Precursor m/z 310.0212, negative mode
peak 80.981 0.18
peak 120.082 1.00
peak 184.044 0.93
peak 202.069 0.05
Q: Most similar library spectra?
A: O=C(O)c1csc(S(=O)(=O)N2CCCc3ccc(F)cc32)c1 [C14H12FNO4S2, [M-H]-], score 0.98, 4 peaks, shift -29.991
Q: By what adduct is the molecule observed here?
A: [M-H]-
Q: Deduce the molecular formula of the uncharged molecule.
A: C13H13NO4S2
Q: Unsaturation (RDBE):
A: 8
Q: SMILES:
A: Cc1cccc(N(C)S(=O)(=O)c2cc(C(=O)O)cs2)c1
Q: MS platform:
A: Bruker timsTOF Pro 2
Q: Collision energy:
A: 20 eV
Q: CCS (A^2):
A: 168.0
